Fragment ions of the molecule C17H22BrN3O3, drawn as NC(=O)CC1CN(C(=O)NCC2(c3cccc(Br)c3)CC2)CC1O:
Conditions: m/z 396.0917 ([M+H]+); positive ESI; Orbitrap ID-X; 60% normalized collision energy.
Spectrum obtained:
68.0491,100 "C4H6N+"
82.0647,33 "C5H8N+"
84.0440,14 "C4H6NO+"
110.0596,57 "C6H8NO+"
128.0702,19 "C6H10NO2+"
130.0773,8 "C10H10+"
145.0969,8 "C6H13N2O2+"
171.0763,9 "C7H11N2O3+"
